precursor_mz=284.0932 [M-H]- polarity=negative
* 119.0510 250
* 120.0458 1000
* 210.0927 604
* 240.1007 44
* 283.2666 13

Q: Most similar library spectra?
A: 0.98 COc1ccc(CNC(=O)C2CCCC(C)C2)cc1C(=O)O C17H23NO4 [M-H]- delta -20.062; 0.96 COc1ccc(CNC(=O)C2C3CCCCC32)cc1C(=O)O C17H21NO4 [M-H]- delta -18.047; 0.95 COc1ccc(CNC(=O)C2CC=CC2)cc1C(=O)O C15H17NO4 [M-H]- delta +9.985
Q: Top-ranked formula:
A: C16H15NO4
Q: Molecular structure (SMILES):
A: COc1ccc(CNC(=O)c2ccccc2)cc1C(=O)O
Q: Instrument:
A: Bruker timsTOF Pro 2
Q: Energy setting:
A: stepped 20/40/60 eV
Q: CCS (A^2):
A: 176.6
